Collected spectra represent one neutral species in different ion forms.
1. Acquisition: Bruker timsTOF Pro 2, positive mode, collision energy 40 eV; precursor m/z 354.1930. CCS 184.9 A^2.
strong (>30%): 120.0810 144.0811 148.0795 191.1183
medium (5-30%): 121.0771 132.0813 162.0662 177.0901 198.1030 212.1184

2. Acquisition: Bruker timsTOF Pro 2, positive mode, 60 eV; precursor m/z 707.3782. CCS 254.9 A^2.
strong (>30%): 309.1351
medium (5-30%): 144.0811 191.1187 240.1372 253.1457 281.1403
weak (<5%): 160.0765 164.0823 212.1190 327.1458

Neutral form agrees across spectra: 353.1857 from 354.1930 as [M+H]+; 353.1855 from 707.3782 as [2M+H]+.
{"formula": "C19H23N5O2", "fragments": "from the [M+H]+ precursor, 198.1030 C12H12N3+; 191.1183 C11H15N2O+; 144.0811 C10H10N+; 132.0813 C9H10N+; 120.0810 C8H10N+", "name": "3-({[3-(1,5-dimethyl-1H-pyrazol-4-yl)-1,2-oxazol-5-yl]methyl}amino)-N,N,4-trimethylbenzamide", "smiles": "Cn1ncc(-c2cc(CNc3cc(C(=O)N(C)C)ccc3C)on2)c1C"}
